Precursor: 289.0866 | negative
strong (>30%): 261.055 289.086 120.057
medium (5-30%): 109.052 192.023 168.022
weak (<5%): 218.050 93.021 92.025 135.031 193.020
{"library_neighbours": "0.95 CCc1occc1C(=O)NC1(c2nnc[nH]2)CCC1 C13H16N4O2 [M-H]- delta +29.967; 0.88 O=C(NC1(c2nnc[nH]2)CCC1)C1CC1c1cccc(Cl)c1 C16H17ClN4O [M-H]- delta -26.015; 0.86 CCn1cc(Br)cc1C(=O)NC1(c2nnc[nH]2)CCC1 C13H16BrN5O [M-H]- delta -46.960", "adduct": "[M-H]-", "candidate_formulas": "C14H15ClN4O (+1.5 ppm), C12H19O6P (+6.7 ppm), C11H18F4O2S (-8.6 ppm), C9H17F3N2O3S (+9.2 ppm), C9H12F6N4 (-9.4 ppm); 50 CHNOPSFCl formulas within 10 ppm", "formula": "C14H15ClN4O", "neutral_losses": "C2H4 (ethylene) to 261.055", "groups": "amide, benzene ring, aryl chloride", "smiles": "Cc1cc(Cl)ccc1C(=O)NC1(c2nnc[nH]2)CCC1", "instrument": "Bruker timsTOF Pro 2", "collision_energy": "stepped 20/40/60 eV", "ccs": "170.3"}
